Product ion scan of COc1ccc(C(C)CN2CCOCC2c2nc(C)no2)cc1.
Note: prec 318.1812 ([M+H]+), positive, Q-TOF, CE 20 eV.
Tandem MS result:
121.065 = 14 "C8H9O+" / 149.096 = 100 "C10H13O+" / 234.149 = 54 "C14H20NO2+" / 318.182 = 4 "C17H24N3O3+"
Ion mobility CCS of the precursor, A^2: 176.7
